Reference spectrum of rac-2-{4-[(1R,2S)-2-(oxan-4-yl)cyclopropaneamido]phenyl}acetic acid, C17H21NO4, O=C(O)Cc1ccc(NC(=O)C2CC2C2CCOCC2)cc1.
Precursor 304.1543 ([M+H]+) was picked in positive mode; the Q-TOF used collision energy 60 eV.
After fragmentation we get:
m/z (Th),Relative
77.0387,352
79.0542,284
81.0701,49
89.0385,57
91.0551,185
93.0701,56
106.0655,1000
108.0448,265
109.0651,74
143.0739,67
146.0600,52
164.0709,63
